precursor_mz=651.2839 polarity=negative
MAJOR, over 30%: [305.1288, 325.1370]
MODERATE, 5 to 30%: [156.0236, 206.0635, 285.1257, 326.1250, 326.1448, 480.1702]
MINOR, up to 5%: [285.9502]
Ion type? [2M-H]-
Anyone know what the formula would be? C16H20F2N2O3
Detected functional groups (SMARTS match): amide, benzene ring, aryl fluoride
Output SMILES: CC(C)CNC(=O)c1cc(F)c(NC(=O)C2CCCO2)c(F)c1
Proposed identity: (2R)-N-{2,6-difluoro-4-[(2-methylpropyl)carbamoyl]phenyl}oxolane-2-carboxamide
Instrument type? Bruker timsTOF Pro 2
CE: 40 eV
